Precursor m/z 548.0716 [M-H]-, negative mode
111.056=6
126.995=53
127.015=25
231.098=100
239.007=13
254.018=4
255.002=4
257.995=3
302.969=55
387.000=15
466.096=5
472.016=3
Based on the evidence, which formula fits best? C21H22ClF2N3O8S. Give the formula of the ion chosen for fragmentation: C21H21ClF2N3O8S-. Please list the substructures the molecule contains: amide, methoxy, sulfonamide, carbamate, benzene ring, piperazine, aryl fluoride. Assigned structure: COCCOC(=O)N1CCN(S(=O)(=O)c2cc(F)c(Oc3ccc(Cl)cc3)c(F)c2)C(C(=O)NO)C1. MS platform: Orbitrap ID-X. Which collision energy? NCE 30%.
